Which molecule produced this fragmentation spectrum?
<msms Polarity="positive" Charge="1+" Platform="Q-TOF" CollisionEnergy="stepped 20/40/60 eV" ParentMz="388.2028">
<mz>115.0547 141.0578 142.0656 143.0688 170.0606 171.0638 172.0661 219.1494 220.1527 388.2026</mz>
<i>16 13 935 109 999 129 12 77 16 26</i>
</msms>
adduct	[M+H]+
formula	C24H25N3O2
smiles	O=C(NCC1CCCN(C(=O)Cc2cccc3cccnc23)C1)c1ccccc1
